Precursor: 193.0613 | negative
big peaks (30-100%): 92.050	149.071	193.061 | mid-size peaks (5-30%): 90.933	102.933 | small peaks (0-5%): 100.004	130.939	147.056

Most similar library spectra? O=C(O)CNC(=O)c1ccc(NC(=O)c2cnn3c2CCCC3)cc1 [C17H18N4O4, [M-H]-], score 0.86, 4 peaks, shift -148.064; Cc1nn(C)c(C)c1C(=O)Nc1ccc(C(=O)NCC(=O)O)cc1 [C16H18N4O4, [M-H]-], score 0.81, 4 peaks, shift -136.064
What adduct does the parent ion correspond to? [M-H]-
What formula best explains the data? C9H10N2O3
Major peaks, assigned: 149.071 C8H9N2O-, 147.056 C8H7N2O-, 92.050 C6H6N-
Class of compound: Benzenoids > Benzene and substituted derivatives > Benzoic acids and derivatives
Origin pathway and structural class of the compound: Amino acids and Peptides / Small peptides
Compound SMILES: Nc1ccc(C(=O)NCC(=O)O)cc1
So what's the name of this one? 4-Aminohippuric acid
Anyone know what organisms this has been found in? Daphnia magna
MS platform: Orbitrap ID-X
CE: merged NCE 20/30/60
